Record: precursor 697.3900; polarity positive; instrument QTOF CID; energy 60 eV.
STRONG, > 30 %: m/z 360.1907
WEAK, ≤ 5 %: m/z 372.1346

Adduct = [2M+Na]+
Formula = C17H27N3O4
